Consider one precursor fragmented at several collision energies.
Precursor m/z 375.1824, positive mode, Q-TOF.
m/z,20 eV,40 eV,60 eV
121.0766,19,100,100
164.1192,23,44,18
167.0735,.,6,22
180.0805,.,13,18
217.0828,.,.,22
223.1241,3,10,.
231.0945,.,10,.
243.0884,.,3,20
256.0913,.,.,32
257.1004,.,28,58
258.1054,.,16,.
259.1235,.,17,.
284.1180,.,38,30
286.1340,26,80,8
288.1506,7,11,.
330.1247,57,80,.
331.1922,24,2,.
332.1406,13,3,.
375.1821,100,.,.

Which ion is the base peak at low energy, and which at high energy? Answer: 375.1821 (C22H23N4O2+) and 121.0766 (C7H9N2+), respectively.
{"adduct": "[M+H]+", "fragments": "332.1406 C20H18N3O2+; 331.1922 C21H23N4+; 330.1247 C20H16N3O2+; 288.1506 C19H18N3+; 286.1340 C19H16N3+; 284.1180 C19H14N3+; 258.1054 C17H12N3+; 223.1241 C15H15N2+", "formula": "C22H22N4O2", "smiles": "CCN1CC(=Cc2cnn3c2CCC3)c2nc3ccccc3c(C(=O)O)c2C1"}
